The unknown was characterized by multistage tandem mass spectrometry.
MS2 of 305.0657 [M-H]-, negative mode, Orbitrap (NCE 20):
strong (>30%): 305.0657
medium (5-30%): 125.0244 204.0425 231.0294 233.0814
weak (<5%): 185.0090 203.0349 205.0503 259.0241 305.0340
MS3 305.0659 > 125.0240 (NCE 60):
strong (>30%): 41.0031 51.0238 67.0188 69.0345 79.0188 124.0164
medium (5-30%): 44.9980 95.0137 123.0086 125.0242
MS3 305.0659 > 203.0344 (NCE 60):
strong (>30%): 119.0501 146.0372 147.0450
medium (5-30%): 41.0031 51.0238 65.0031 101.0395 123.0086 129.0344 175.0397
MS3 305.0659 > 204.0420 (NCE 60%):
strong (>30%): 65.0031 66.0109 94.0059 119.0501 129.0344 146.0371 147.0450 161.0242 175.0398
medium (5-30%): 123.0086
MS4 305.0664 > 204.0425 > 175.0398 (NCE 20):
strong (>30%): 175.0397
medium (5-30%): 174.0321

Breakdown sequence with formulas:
C15H13O7- -(C9H8O4)-> C6H5O3-
C15H13O7- -(C4H6O3)-> C11H7O4-
C15H13O7- -(C4H5O3)-> C11H8O4- -(CHO)-> C10H7O3-
Q: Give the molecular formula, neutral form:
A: C15H14O7
Q: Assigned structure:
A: CCOC(=O)c1ccc(CC(=O)c2ccc(O)c(O)c2O)o1
